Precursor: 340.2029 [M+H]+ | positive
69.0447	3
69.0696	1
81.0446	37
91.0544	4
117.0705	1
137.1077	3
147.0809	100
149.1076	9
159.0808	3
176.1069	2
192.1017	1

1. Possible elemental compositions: C12H27ClFN7O (+1.9 ppm), C20H25N3O2 (+2.8 ppm), C15H25F4N3O (+6.6 ppm), C10H29N9S2 (-9.2 ppm); 29 CHNOPSFCl formulas within 10 ppm
2. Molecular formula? C20H25N3O2
3. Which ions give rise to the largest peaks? 149.1076 C9H13N2+; 147.0809 C10H11O+; 91.0544 C7H7+; 81.0446 C4H5N2+; 69.0447 C3H5N2+
4. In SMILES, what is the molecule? COc1cccc2c1C(C(=O)NCc1cnn(CC3CCC3)c1)CC2
5. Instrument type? Bruker timsTOF Pro 2
6. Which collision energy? 40 eV
7. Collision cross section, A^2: 183.0
